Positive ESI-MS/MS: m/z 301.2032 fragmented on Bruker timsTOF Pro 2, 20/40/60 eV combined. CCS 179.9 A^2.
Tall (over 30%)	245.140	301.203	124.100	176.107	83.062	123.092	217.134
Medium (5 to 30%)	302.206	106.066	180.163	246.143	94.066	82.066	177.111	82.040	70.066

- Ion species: [M+H]+
- Neutral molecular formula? C17H24N4O
- Inferred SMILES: c1ccccc1OC1CCN(Cc2cn(C(C)(C)C)nn2)C1
